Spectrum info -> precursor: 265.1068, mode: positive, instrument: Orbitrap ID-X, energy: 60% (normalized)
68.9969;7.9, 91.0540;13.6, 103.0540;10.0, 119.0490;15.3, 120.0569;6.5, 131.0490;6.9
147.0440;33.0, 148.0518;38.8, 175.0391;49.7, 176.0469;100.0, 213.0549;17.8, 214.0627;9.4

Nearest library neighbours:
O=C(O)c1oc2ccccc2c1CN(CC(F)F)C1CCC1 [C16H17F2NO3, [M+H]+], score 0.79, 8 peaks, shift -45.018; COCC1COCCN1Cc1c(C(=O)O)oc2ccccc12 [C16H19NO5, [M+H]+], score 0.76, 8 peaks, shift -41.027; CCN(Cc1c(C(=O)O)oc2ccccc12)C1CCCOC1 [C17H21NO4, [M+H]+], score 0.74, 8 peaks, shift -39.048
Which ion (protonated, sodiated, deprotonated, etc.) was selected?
[M+H]+
Molecular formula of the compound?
C14H16O5
Which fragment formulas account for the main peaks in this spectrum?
176.0469 C10H8O3+, 175.0391 C10H7O3+, 148.0518 C9H8O2+
NP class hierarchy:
Shikimates and Phenylpropanoids / Coumarins
Name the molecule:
(+)-Peusedanol
Give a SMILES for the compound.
CC(C)(O)C(O)Cc1cc2ccc(=O)oc2cc1O
